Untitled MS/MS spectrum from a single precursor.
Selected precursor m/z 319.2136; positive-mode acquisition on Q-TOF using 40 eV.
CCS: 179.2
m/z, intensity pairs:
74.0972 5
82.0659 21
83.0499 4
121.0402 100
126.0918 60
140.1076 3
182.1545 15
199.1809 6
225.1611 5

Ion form [M+H]+; neutral M computed as 319.2136 - 1.0073 = 318.2063.
Taking C17H26N4O2 from the 13 candidates at 10 ppm (+2.3 ppm error, RDBE 7).
Which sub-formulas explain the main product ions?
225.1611 C12H21N2O2+, loss of C5H6N2
199.1809 C11H23N2O+, loss of C6H4N2O
182.1545 C11H20NO+, loss of C6H7N3O
140.1076 C8H14NO+, loss of C9H13N3O
126.0918 C7H12NO+, loss of C10H15N3O
121.0402 C6H5N2O+, loss of C11H22N2O
83.0499 C5H7O+, loss of C12H20N4O
82.0659 C5H8N+, loss of C12H19N3O2
74.0972 C4H12N+, loss of C13H15N3O2
Candidate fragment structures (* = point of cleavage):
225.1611 *C(=O)N1CCC(CC(=O)N(C)C(C)C)CC1
199.1809 *N1CCC(CC(=O)N(C)C(C)C)CC1
182.1545 *CCC(CC*)CC(=O)N(C)C(C)C
121.0402 *C(=O)Nc1ccncc1
Formula C17H26N4O2 - structure CC(C)N(C)C(=O)CC1CCN(C(=O)Nc2ccncc2)CC1.
